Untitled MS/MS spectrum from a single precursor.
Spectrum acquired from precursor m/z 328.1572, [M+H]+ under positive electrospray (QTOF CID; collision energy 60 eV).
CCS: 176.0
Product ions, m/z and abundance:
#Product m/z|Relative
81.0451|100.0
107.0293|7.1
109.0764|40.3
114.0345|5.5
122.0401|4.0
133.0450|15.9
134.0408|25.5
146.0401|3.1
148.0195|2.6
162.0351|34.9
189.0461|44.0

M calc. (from [M+H]+): 328.1572 - 1.0073 = 327.1499 Da
Candidates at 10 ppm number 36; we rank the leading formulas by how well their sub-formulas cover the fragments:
C17H18FN5O +1.2 ppm, 89%
C15H23FN3O2P -3.9 ppm, 84%
C10H26N5O3PS +1.6 ppm, 83%
C9H20ClF2N9 +0.3 ppm, 78%
Formula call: C17H18FN5O | +1.2 ppm | RDBE 11
Fragment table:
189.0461 C10H6FN2O+, loss of C7H13N3
146.0401 C9H5FN+, loss of C8H14N4O
109.0764 C6H9N2+, loss of C11H10FN3O
81.0451 C4H5N2+, loss of C13H14FN3O
Verdict: CCn1cc(CN(C)C(=O)c2c[nH]nc2-c2ccccc2F)cn1 (formula C17H18FN5O).
